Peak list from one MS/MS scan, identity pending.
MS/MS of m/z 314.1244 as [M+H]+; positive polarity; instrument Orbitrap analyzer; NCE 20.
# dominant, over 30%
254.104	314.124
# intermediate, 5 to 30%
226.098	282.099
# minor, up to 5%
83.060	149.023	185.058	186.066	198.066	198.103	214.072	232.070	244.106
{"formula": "C15H15N5O3", "groups": "ester, methoxy, benzene ring, pyrimidine", "smiles": "n1cn(C(CC)C(=O)OC)c(=O)c2nnn(-c3ccccc3)c12"}
